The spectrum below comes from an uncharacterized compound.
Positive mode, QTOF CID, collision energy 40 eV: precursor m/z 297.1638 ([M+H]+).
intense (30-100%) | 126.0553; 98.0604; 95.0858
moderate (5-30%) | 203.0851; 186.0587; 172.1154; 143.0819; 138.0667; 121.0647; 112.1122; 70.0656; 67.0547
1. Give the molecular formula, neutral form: C15H24N2O2S
2. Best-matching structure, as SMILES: C1(=O)CC(C(=O)N2CCSC3(CCCCC3)C2)CCN1
3. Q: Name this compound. 4-{1-thia-4-azaspiro[5.5]undecane-4-carbonyl}piperidin-2-one
